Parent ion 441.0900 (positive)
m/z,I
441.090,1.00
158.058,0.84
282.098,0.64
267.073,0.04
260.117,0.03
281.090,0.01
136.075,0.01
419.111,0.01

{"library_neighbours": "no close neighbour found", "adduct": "[M+Na]+", "neutral_mass": "418.0999", "candidate_formulas": "C20H19FN2O5S (+2.2 ppm), C15H15ClF4N8 (-8.7 ppm), C10H22F4N4O5S2 (+9.6 ppm); 255 CHNOPSFCl formulas within 10 ppm", "formula": "C20H19FN2O5S", "smiles": "COc1ccccc1N(CC(=O)NCc1ccco1)S(=O)(=O)c1ccc(F)cc1", "instrument": "Bruker timsTOF Pro 2", "collision_energy": "stepped 20/40/60 eV", "ccs": "196.8"}
